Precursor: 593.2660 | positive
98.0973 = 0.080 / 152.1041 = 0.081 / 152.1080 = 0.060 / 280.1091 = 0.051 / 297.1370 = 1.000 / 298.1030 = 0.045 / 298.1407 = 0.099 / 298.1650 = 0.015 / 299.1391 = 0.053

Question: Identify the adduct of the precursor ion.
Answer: [2M+H]+
Question: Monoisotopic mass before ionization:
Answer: 296.1292
Question: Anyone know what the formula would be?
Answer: C15H21ClN2O2
Question: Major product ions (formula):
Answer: 297.1370 C15H22ClN2O2+, 280.1091 C15H19ClNO2+, 152.1080 C9H14NO+, 98.0973 C6H12N+
Question: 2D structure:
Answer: CC1CC(N)CCN1C(=O)CCOc1cccc(Cl)c1
Question: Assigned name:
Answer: 1-(4-amino-2-methylpiperidin-1-yl)-3-(3-chlorophenoxy)propan-1-one
Question: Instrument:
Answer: Bruker timsTOF Pro 2
Question: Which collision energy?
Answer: 20/40/60 eV combined
Question: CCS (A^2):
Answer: 229.6
